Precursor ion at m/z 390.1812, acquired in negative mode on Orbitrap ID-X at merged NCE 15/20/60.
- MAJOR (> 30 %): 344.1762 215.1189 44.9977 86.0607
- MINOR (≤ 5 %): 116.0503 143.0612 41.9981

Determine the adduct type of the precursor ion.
[M+HCOO]-
What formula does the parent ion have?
C23H24N3O3-
The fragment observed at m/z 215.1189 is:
C13H15N2O-
What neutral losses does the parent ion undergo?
CH2O2 (formic acid from the adduct) to 344.1762
Which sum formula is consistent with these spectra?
C22H23N3O
Number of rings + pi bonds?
13
Annotation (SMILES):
CCCC(=O)N(Cc1cccc2[nH]ccc12)Cc1cccc2[nH]ccc12
Record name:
N,N-bis(1H-indol-4-ylmethyl)butanamide
